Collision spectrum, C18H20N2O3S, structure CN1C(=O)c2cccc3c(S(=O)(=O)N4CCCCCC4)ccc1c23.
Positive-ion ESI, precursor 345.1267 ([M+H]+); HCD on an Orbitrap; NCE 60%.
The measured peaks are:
abundant [over 30%]	182.060 [C12H8NO+],198.055,200.071
less abundant [5 to 30%]	98.096 [C6H12N+],139.005,154.065 [C11H8N+],183.068 [C12H9NO+],186.055,218.064 [C12H12NOS+]
low abundance [up to 5%]	155.060,184.075
